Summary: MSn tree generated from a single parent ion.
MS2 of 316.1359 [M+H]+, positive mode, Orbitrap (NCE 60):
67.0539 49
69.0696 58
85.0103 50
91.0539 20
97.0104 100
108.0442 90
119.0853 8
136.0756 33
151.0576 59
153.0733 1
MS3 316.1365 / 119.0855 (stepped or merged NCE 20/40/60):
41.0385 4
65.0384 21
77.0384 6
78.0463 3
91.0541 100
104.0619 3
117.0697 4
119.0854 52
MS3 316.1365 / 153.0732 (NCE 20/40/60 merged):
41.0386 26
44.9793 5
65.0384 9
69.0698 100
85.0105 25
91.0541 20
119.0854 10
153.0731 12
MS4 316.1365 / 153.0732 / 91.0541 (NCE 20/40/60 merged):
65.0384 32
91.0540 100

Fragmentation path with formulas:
C18H22NO2S+, minus C9H9NO2 gives C9H13S+, minus C2H6S gives C7H7+
formula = C18H21NO2S
smiles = CCOc1ccc(NC(=O)C2(c3cccs3)CCCC2)cc1
